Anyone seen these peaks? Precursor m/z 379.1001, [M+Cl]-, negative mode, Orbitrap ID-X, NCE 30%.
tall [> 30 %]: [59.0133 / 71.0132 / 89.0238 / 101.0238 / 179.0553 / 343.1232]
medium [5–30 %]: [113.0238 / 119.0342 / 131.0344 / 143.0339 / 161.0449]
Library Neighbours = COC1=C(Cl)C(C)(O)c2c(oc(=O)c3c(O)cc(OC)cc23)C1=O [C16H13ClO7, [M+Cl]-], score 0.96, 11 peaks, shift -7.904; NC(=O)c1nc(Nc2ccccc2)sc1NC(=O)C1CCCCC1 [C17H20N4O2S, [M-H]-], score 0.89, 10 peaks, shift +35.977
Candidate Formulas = C25H16N2 (-1.9 ppm), C12H24O11 (-3.4 ppm), C14H27ClFO4P (-3.6 ppm), C16H24O6S (+3.9 ppm); 35 CHNOPSFCl formulas within 5 ppm
Formula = C12H24O11
Neutral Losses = ClH (hydrogen chloride) to 343.1232
Class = Fatty acyl glycosides
Np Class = Carbohydrates / Saccharides
Groups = alcohol, glycoside
Smiles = OCC(O)C(O)C(OC1OC(CO)C(O)C(O)C1O)C(O)CO
